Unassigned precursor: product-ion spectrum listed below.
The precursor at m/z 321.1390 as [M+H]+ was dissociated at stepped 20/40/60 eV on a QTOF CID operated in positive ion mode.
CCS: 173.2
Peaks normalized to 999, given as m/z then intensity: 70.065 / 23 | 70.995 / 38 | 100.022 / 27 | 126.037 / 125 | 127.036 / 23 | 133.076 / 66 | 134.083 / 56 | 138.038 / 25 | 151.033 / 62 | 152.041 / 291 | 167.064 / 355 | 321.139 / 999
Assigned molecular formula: C15H20N4O2S. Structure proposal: CN(c1nc(CN2C(=O)NC(C)(C3CC3)C2=O)cs1)C1CC1. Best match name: 5-cyclopropyl-3-({2-[cyclopropyl(methyl)amino]-1,3-thiazol-4-yl}methyl)-5-methylimidazolidine-2,4-dione.
